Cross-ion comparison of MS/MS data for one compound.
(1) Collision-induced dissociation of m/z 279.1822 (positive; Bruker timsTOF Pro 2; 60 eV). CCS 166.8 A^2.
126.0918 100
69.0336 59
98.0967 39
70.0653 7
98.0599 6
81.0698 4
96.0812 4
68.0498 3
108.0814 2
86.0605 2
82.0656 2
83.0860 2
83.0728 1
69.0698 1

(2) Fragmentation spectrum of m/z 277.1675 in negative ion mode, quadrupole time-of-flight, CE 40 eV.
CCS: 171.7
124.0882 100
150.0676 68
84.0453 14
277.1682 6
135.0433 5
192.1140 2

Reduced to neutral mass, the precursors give 278.1749 from 279.1822 as [M+H]+, 278.1748 from 277.1675 as [M-H]-.
{"formula": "C14H22N4O2", "fragments": "from the [M-H]- precursor, 150.0676 C7H8N3O-; 135.0433 C8H7O2-; 124.0882 C6H10N3-; 84.0453 C4H6NO-", "smiles": "CCc1[nH]nc(NC(=O)C(CC)N2CCCC2=O)c1C"}
